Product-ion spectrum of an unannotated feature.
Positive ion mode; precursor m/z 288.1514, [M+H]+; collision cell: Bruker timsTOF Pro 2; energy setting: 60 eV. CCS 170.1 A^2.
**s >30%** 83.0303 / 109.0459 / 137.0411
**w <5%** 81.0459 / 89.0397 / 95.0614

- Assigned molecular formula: C16H18FN3O
- Structure, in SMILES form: Cc1ccc(F)c(C(=O)N2CCC(c3cn[nH]c3)CC2)c1
- What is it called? 1-(2-fluoro-5-methylbenzoyl)-4-(1H-pyrazol-4-yl)piperidine
